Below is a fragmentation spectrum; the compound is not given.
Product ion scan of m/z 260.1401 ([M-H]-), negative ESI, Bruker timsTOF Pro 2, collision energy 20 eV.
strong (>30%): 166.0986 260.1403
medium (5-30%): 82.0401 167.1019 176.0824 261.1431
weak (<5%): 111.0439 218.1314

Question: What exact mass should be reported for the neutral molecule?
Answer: 261.1477
Question: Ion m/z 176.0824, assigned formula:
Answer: C9H10N3O-
Question: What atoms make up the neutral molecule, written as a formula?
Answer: C14H19N3O2
Question: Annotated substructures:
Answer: amide; furan; pyrazole
Question: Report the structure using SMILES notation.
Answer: Cc1ccc(Cn2nccc2NC(=O)CC(C)C)o1
